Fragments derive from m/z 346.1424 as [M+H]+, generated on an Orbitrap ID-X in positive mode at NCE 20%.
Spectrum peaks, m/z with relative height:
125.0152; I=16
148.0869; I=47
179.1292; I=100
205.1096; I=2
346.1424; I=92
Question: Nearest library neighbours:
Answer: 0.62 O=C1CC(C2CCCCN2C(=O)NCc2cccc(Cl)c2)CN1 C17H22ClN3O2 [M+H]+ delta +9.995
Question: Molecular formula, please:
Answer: C17H20ClN5O
Question: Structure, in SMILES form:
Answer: Cc1ccc(N2CC(N(C)C(=O)NCc3ccc(Cl)cc3)C2)nn1
